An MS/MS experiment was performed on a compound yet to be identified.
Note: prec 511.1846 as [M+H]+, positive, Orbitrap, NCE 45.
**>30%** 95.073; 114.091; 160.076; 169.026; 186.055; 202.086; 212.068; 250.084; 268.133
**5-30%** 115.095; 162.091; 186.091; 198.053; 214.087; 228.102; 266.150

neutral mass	510.1766
precursor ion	C28H26F3N2O4+
fragments	250.084 C14H11F3N+; 169.026 C9H4F3+; 160.076 C10H10NO+
formula	C28H25F3N2O4
rdbe	16
groups	carboxylic acid, ketone, methoxy, tertiary amine, benzene ring, pyridine, piperidine
smiles	COc1ccc2nccc(C(=O)CCC3CCN(CC#Cc4cc(F)cc(F)c4F)CC3C(=O)O)c2c1
